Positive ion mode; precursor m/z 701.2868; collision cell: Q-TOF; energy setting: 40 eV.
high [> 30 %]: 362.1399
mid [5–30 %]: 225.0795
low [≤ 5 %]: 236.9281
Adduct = [2M+Na]+
Formula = C18H18FN5O
Fragments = 225.0795 C12H11FN2Na+
Smiles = Cc1nn(C)cc1NC(=O)NC(c1cccc(F)c1)c1ccccn1
